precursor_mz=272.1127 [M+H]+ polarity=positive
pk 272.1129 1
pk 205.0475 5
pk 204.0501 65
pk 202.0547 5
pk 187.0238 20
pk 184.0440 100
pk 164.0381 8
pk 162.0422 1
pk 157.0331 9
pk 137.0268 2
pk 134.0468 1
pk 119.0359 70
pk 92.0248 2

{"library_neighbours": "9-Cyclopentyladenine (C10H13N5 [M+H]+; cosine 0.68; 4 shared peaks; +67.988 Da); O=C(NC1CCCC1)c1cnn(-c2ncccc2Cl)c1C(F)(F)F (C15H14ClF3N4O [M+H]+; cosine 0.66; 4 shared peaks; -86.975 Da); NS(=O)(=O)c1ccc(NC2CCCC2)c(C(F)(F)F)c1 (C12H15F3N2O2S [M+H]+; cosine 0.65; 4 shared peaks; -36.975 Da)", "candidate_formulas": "C10H19F2NO3S (+0.2 ppm), C11H12F3N5 (+3.5 ppm), C13H21NOS2 (-3.8 ppm), C13H18FNO2S (+4.4 ppm), C10H22FNO2S2 (-8.0 ppm); 20 CHNOPSFCl formulas within 10 ppm", "formula": "C11H12F3N5", "smiles": "FC(F)(F)c1nc(NC2CCCC2)c2nc[nH]c2n1", "instrument": "Bruker timsTOF Pro 2", "collision_energy": "40 eV", "ccs": "158.2"}
